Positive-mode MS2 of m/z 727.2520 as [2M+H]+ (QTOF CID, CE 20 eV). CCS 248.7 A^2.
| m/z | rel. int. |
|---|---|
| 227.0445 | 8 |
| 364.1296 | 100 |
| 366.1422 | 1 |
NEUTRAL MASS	363.1219
FORMULA	C20H17N3O4
GROUPS	amide, methoxy, benzene ring, furan, pyrimidine
SMILES	COc1cccc(CNC(=O)Cn2cnc3c(oc4ccccc43)c2=O)c1
